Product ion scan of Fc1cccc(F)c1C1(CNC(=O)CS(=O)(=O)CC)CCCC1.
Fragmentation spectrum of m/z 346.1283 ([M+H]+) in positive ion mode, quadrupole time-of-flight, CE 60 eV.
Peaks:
<msms>
  <pt mz="101.020" int="5"/>
  <pt mz="107.029" int="4" ion="C7H4F+"/>
  <pt mz="127.036" int="100" ion="C7H5F2+"/>
  <pt mz="133.045" int="10"/>
  <pt mz="151.036" int="3" ion="C9H5F2+"/>
  <pt mz="153.052" int="7" ion="C9H7F2+"/>
</msms>
